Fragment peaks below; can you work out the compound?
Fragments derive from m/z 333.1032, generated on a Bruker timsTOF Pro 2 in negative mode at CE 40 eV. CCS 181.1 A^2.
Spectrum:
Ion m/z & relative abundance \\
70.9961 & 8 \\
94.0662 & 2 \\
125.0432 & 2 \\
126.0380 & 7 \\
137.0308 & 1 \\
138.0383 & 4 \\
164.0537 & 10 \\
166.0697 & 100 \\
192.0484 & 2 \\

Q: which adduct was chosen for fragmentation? [M-H]-. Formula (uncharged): C15H18N4O3S. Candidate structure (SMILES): O=C(O)Cn1ccc(NC(=O)Cc2csc(C3CCCC3)n2)n1. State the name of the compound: 2-{3-[2-(2-cyclopentyl-1,3-thiazol-4-yl)acetamido]-1H-pyrazol-1-yl}acetic acid.
